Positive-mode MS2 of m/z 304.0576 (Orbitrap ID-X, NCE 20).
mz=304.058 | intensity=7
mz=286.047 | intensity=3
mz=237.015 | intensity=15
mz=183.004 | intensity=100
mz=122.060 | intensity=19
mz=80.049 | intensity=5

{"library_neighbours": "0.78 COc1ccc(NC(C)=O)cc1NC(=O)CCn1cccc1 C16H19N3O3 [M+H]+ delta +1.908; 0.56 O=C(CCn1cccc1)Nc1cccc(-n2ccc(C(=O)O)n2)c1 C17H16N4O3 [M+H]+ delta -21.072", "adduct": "[M+H]+", "candidate_formulas": "C14H13N3OS2 (+1.1 ppm), C11H9ClF3N5 (+1.5 ppm), C7H10F4N5O2P (-1.7 ppm), C9H5F4N7O (+3.8 ppm); 29 CHNOPSFCl formulas within 5 ppm", "formula": "C14H13N3OS2", "fragments": "237.015 C10H9N2OS2+, 183.004 C7H7N2S2+, 122.060 C7H8NO+", "rdbe": "10", "smiles": "c1(NC(=O)CCn2cccc2)nc(-c2cccs2)cs1"}
